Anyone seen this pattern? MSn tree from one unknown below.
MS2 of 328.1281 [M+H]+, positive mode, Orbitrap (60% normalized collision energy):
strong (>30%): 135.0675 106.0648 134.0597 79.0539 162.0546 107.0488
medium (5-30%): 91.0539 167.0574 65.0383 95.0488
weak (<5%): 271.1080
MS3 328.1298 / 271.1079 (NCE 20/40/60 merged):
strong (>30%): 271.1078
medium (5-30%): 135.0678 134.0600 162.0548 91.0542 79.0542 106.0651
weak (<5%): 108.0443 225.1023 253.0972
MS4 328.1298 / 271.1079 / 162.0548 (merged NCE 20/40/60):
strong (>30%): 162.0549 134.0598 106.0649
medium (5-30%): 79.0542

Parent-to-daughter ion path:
C17H18N3O4+, minus C2H3NO gives C15H15N2O3+, minus C6H7NO gives C9H8NO2+
FORMULA	C17H17N3O4
SMILES	NC(=O)COc1ccc(NC(=O)c2cc(C3CC3)[nH]c(=O)c2)cc1
